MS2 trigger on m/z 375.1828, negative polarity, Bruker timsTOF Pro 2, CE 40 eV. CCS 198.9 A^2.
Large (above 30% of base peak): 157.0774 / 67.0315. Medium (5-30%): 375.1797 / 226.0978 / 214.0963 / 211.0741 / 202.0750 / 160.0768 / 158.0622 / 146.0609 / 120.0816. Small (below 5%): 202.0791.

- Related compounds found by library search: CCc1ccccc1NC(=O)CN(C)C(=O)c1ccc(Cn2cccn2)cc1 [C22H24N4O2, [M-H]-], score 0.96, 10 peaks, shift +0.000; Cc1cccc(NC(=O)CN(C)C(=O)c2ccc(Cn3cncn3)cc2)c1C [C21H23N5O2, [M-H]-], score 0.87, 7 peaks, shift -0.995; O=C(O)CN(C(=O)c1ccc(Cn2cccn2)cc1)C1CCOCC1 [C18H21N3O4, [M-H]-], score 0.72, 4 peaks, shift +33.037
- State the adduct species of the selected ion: [M-H]-
- Chemical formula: C22H24N4O2
- Inferred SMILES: Cc1cccc(C)c1NC(=O)CN(C)C(=O)c1ccc(Cn2cccn2)cc1
